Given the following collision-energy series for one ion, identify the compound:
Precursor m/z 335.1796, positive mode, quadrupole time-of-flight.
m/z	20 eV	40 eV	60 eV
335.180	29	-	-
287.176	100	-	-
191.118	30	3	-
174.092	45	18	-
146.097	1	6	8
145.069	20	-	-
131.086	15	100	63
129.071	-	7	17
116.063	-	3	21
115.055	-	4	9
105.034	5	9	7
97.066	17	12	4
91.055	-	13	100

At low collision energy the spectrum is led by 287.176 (C17H23N2O2+); at high energy, 91.055 (C7H7+) takes over.
By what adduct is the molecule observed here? [M+H]+. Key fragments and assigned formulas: 287.176 C17H23N2O2+, 191.118 C11H15N2O+, 174.092 C11H12NO+, 145.069 C7H13OS+, 131.086 C10H11+, 129.071 C10H9+, 116.063 C9H8+, 97.066 C6H9O+. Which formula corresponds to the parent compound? C18H26N2O2S. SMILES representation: CSC1(CNC(=O)N2CCCC2c2ccccc2)CCOCC1.
